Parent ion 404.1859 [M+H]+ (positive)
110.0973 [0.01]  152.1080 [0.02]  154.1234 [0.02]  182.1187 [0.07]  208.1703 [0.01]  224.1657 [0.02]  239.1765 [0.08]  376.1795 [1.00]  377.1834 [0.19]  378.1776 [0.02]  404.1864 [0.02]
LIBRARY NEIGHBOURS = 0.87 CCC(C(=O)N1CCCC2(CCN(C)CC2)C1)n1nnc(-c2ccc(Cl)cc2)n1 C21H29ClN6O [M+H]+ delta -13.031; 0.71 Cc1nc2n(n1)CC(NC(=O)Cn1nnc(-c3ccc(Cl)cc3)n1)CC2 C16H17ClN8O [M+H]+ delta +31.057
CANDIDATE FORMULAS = C20H26ClN5O2 (+2.8 ppm), C17H29F4NO3S (-4.5 ppm), C14H26F4N5O2P (+6.4 ppm); 98 CHNOPSFCl formulas within 10 ppm
FORMULA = C20H26ClN5O2
PRECURSOR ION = C20H27ClN5O2+
FRAGMENTS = 182.1187 C10H16NO2+
SMILES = CCC(C(=O)N1CCCC2(CCOCC2)C1)n1nnc(-c2ccc(Cl)cc2)n1
NAME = 2-[5-(4-chlorophenyl)-2H-1,2,3,4-tetrazol-2-yl]-1-{9-oxa-2-azaspiro[5.5]undecan-2-yl}butan-1-one
INSTRUMENT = Bruker timsTOF Pro 2
COLLISION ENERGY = 20 eV
CCS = 203.0
